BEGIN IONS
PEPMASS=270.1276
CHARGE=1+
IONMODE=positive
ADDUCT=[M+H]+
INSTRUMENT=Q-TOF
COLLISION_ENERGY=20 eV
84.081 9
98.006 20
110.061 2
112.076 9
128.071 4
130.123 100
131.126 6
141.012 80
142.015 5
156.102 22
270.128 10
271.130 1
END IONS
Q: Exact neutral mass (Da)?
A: 269.1198
Q: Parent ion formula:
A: C12H20N3O2S+
Q: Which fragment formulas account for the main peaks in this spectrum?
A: 156.102 C8H14NO2+, 141.012 C5H5N2OS+, 130.123 C7H16NO+, 112.076 C6H10NO+, 98.006 C4H4NS+
Q: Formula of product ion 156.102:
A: C8H14NO2+
Q: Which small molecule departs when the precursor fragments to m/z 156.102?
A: C4H6N2S
Q: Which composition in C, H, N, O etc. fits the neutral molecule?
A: C12H19N3O2S
Q: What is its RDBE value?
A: 5
Q: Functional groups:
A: urea; pyrrolidine; thiazole
Q: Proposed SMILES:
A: CCOCC1CCN(C(=O)NCc2nccs2)C1
